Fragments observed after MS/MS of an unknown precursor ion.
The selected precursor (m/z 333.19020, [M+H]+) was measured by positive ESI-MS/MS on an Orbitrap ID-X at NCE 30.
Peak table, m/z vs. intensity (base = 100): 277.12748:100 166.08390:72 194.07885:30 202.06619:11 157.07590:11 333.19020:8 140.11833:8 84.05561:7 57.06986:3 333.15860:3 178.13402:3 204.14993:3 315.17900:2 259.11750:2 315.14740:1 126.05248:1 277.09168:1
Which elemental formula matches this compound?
C15H23F3N4O
Enter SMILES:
CC(C)(C)n1cc(NC(=O)C2CCCN(CC(F)(F)F)C2)cn1
